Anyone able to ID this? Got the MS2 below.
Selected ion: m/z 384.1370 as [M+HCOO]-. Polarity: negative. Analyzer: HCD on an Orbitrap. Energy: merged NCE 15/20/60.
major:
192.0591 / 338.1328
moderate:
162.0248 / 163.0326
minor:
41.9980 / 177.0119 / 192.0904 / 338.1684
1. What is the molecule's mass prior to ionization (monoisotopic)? 339.1405
2. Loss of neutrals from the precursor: CH2O2 (formic acid from the adduct) to 338.1328
3. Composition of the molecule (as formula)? C19H21N3OS
4. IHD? 11
5. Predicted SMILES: CCC(C(=O)NCCc1ncc(-c2cccs2)[nH]1)c1ccccc1
